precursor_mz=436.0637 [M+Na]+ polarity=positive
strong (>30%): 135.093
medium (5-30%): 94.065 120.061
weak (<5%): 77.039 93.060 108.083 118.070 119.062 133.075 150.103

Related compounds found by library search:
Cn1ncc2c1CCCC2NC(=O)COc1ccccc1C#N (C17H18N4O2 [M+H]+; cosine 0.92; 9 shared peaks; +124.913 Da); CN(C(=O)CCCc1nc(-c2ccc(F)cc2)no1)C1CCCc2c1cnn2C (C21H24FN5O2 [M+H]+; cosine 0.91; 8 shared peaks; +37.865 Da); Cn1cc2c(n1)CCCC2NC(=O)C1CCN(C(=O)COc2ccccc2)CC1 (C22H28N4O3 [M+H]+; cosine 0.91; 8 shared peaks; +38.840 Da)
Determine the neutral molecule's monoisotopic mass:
413.0739
Determine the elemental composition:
C20H20BrN3O2
Main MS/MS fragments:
150.103 C8H12N3+; 135.093 C8H11N2+; 119.062 C7H7N2+; 94.065 C6H8N+; 77.039 C6H5+
Predicted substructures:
amide; benzene ring; pyrazole; aryl bromide
Q: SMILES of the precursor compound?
Cn1ncc2c1CCCC2NC(=O)COc1ccc2ccccc2c1Br
Title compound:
2-[(1-bromonaphthalen-2-yl)oxy]-N-(1-methyl-4,5,6,7-tetrahydro-1H-indazol-4-yl)acetamide
Instrument:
Bruker timsTOF Pro 2
Collision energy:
60 eV
CCS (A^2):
203.4
